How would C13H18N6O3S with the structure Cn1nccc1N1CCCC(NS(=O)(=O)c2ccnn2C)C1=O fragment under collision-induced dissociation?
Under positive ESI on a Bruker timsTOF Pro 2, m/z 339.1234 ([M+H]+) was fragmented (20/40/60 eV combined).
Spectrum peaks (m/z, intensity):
(339.1240; 100) (C13H19N6O3S+), (110.0720; 57) (C5H8N3+), (257.0708; 33) (C9H13N4O3S+), (150.1034; 25) (C8H12N3+), (145.0075; 17) (C4H5N2O2S+), (83.0607; 11) (C4H7N2+), (99.0560; 8), (165.1138; 8) (C8H13N4+), (294.1026; 7) (C12H16N5O2S+), (123.0795; 7), (129.0126; 6) (C4H5N2OS+), (98.0719; 6) (C4H8N3+), (109.0766; 5) (C6H9N2+), (193.1090; 5) (C9H13N4O+), (108.0563; 5) (C5H6N3+), (177.1144; 5) (C9H13N4+), (81.0450; 5) (C4H5N2+), (96.0565; 4) (C4H6N3+), (97.0404; 4), (122.0723; 4) (C6H8N3+)
Collision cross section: 176.2
